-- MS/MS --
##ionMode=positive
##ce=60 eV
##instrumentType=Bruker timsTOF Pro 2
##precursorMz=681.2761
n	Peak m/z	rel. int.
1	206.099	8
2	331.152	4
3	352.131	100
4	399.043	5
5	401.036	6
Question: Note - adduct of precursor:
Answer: [2M+Na]+
Question: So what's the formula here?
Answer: C19H20FNO3
Question: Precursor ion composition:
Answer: C38H40F2N2NaO6+
